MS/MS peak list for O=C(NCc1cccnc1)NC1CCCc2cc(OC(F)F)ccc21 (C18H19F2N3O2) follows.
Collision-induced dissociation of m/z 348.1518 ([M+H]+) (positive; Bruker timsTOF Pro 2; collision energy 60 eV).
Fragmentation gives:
-----
80.0495 | 7 "C5H6N+"
92.0498 | 14 "C6H6N+"
93.0575 | 65 "C6H7N+"
107.0607 | 6 "C6H7N2+"
109.0765 | 4 "C6H9N2+"
127.0544 | 9 "C10H7+"
128.0622 | 23
129.0699 | 17 "C10H9+"
131.0729 | 6 "C9H9N+"
135.0556 | 100 "C7H7N2O+"
146.0967 | 4 "C10H12N+"
147.0809 | 14 "C10H11O+"
193.0890 | 7
197.0781 | 3 "C11H11F2O+"
204.0808 | 4
205.0883 | 3
208.1117 | 3
221.1164 | 5
235.1239 | 6 "C13H16FN2O+"
263.1184 | 5 "C17H15N2O+"
-----
